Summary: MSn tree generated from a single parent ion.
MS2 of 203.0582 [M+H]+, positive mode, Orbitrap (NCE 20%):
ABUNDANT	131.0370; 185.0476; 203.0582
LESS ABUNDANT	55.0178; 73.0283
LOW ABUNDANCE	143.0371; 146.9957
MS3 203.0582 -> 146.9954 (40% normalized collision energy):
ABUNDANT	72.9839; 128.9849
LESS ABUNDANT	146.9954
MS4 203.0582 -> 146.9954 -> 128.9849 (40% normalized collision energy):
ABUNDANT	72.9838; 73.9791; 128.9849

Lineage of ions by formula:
C8H12ClN2O2+ -(C4H8)-> C4H4ClN2O2+ -(H2O)-> C4H2ClN2O+
Question: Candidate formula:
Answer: C8H11ClN2O2
Question: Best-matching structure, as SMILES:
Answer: Cc1nn(CCC(=O)O)c(C)c1Cl
